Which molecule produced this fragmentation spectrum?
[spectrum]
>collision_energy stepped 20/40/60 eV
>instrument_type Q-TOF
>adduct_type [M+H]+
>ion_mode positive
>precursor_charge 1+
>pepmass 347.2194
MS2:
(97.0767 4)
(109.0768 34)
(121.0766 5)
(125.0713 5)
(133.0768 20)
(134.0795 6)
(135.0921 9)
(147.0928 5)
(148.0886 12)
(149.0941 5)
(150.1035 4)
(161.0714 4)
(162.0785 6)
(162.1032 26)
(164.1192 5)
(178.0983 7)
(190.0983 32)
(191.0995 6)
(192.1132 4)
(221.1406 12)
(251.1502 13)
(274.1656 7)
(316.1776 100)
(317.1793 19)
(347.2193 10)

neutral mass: 346.2117
formula: C17H26N6O2
groups: lactam, secondary amine, pyrazole
smiles: Cc1c(C2C(NCc3noc(C(C)(C)C)n3)CC(=O)N2C)cnn1C
